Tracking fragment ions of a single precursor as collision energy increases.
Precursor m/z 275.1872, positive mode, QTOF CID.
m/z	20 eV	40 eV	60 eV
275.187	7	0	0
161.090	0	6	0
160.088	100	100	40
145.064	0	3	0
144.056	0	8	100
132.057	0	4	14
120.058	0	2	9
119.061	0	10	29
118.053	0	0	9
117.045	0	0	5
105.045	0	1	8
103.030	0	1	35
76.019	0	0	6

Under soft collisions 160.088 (C9H10N3+) leads; under hard collisions 144.056 (C8H6N3+) leads.
adduct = [M+H]+
fragments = 160.088 C9H10N3+, 144.056 C8H6N3+, 132.057 C7H6N3+, 119.061 C7H7N2+, 103.030 C6H3N2+
formula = C15H22N4O
smiles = CN(CCN1CCOC(C)(C)C1)c1ccc(C#N)cn1
